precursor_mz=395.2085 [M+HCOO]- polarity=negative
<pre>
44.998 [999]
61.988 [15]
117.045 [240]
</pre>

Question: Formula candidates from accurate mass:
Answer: C11H24F2N10O (+0.1 ppm), C21H34S2 (+0.3 ppm), C13H30N6O3S (+0.8 ppm), C21H26N4O (-1.0 ppm), C14H23FN10 (+3.4 ppm); 13 CHNOPSFCl formulas within 5 ppm
Question: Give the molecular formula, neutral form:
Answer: C21H26N4O
Question: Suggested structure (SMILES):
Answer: CC(C)(C)C(N)C(=O)NCc1cccc(Cn2cnc3ccccc32)c1
Question: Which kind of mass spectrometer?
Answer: Orbitrap ID-X
Question: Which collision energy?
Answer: NCE 60
